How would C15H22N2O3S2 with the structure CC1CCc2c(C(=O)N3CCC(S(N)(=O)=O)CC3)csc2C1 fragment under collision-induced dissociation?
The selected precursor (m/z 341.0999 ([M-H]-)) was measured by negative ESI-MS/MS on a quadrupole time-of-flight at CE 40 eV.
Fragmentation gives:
[[61.971,5] [NOS-] | [63.963,3] [O2S-] | [78.974,13] [HNO2S-] | [79.982,100] [H2NO2S-] | [151.058,7] [C9H11S-] | [341.101,5] [C15H21N2O3S2-]]
CCS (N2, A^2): 187.6
